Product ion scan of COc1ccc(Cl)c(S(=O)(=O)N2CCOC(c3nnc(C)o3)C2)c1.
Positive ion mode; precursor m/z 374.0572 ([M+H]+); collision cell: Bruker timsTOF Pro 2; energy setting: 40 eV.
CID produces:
strong (>30%): 188.977 [C7H6ClO2S+] 141.011 138.067 [C6H8N3O+] 85.040 [C3H5N2O+] 84.045 [C4H6NO+]
medium (5-30%): 114.043 [C4H6N2O2+] 77.039 [C6H5+]
CCS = 176.7
